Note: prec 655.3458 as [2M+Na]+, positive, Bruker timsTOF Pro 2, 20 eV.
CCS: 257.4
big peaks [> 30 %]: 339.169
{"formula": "C18H24N2O3", "fragments": "339.169 C18H24N2NaO3+"}
